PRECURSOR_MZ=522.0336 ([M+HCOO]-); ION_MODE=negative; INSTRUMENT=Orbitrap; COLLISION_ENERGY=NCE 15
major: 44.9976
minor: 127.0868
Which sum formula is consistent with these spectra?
C20H20BrN3O4S
Structural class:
Organoheterocyclic compounds > Benzothiazines
Propose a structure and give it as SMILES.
NC(=O)C1CCN(C(=O)CN2c3ccc(Br)cc3-c3ccccc3S2(=O)=O)CC1
Name:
1-[(9-BROMO-5,5-DIOXIDO-6H-DIBENZO[C,E][1,2]THIAZIN-6-YL)ACETYL]-4-PIPERIDINECARBOXAMIDE
